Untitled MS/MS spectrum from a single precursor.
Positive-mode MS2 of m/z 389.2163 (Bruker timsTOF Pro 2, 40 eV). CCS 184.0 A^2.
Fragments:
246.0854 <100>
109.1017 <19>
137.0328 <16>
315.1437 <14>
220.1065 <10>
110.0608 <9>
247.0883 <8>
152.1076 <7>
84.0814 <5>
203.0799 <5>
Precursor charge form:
[M+H]+
Propose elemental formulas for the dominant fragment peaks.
315.1437 C14H18F3N4O+, 246.0854 C10H11F3N3O+, 220.1065 C9H13F3N3+, 137.0328 C4H4F3N2+, 109.1017 C8H13+
What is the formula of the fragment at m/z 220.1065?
C9H13F3N3+
Identify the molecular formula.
C18H27F3N4O2
Please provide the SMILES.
CC1(C)CC(NC(=O)N2CCC(n3ccc(C(F)(F)F)n3)CC2)C(C)(C)O1
